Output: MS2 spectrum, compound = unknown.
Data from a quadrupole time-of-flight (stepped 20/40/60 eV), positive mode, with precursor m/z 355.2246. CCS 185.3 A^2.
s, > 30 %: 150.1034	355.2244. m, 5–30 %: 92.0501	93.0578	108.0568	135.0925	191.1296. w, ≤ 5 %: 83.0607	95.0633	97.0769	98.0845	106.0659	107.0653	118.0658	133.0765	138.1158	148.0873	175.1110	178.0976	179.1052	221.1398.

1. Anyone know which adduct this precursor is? [M+H]+
2. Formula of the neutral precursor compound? C19H26N6O
3. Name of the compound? 1-(1-methyl-1H-pyrazol-4-yl)-3-{4-[(pyridin-2-yl)methyl]piperazin-1-yl}piperidin-2-one
4. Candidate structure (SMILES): Cn1cc(N2CCCC(N3CCN(Cc4ccccn4)CC3)C2=O)cn1
